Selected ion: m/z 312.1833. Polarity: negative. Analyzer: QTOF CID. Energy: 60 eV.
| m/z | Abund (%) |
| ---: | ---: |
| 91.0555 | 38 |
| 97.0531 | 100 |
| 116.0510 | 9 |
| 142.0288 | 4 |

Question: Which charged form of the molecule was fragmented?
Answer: [M-H]-
Question: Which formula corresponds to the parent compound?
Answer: C17H23N5O
Question: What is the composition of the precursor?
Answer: C17H22N5O-
Question: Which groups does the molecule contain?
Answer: amide, benzene ring
Question: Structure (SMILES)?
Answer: CC(NC(=O)Cn1nnnc1CCCc1ccccc1)C1CC1
